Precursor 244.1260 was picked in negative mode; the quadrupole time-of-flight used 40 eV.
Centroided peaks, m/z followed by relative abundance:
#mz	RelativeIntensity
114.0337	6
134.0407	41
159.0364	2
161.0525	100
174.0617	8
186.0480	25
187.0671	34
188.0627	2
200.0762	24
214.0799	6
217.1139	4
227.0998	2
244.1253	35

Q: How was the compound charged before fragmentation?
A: [M-H]-
Q: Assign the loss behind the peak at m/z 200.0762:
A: C2H6N
Q: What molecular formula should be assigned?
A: C14H16FN3
Q: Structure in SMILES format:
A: Fc1cccc(-c2c[nH]c(C3CCCCN3)n2)c1
